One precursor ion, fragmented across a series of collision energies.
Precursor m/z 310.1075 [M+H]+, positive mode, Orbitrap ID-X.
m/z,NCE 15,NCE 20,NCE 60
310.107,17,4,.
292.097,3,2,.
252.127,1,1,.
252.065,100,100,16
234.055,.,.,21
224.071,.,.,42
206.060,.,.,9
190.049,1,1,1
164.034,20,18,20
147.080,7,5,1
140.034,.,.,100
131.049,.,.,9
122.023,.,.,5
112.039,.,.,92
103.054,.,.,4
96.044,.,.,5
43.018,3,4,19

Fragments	252.065 C15H10NO3+, 234.055 C15H8NO2+, 224.071 C14H10NO2+, 164.034 C8H6NO3+, 43.018 C2H3O+
Formula	C18H15NO4
Smiles	CC(=O)CC(c1ccccc1)c1c(O)c2ncccc2oc1=O
